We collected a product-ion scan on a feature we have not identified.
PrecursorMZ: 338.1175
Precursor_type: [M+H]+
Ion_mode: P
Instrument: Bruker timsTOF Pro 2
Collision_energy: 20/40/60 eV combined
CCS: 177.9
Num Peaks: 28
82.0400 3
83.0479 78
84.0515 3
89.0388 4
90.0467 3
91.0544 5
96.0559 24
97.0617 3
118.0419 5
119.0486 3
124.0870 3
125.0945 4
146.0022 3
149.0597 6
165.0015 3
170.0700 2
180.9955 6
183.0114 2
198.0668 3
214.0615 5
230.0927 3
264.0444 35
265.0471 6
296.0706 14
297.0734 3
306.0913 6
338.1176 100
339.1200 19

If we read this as [M+H]+, the neutral should be 338.1175 - 1.0073 = 337.1102 Da.
Of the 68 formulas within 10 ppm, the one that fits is C15H19N3O4S (+1.8 ppm, RDBE 8).
Subformula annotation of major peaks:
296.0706 C12H14N3O4S+, loss of propene (C3H6)
264.0444 C11H10N3O3S+, loss of C4H10O
180.9955 C8H5O3S+, loss of C7H15N3O
149.0597 C9H9O2+, loss of C6H11N3O2S
96.0559 C4H6N3+, loss of C11H14O4S
Final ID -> CCCn1nccc1NS(=O)(=O)c1cccc(C(=O)OC)c1C | C15H19N3O4S
